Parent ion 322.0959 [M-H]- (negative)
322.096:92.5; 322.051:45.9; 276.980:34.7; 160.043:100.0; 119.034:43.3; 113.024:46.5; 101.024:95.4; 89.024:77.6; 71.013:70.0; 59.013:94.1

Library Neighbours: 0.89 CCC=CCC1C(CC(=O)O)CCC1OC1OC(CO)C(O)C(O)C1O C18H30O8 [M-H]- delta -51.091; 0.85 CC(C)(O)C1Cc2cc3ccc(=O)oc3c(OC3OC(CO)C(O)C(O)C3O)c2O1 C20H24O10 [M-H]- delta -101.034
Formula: C12H21NO7S
Fragments: 160.043 C6H10NO2S-; 119.034 C4H7O4-; 113.024 C5H5O3-; 101.024 C4H5O3-; 89.024 C3H5O3-; 71.013 C3H3O2-; 59.013 C2H3O2-
Neutral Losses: C6H10O5 (an anhydrohexose) to 160.043
Diagnostic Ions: 113.024 = hexuronic-acid or hexose ring fragment; 59.013 = acetate or sugar cross-ring ion
Class: Lipids and lipid-like molecules > Fatty Acyls
Smiles: CSC=CC(=O)NCCOC1OC(CO)C(O)C(O)C1O
Name: Entadamide-a-beta-d-glucopyranoside
Main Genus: Entada
Instrument: Orbitrap ID-X
Collision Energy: NCE 20
